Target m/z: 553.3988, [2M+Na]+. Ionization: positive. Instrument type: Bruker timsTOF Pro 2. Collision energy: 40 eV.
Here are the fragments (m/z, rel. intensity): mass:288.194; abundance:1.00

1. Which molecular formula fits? C16H27NO2
2. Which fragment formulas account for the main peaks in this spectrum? 288.194 C16H27NNaO2+
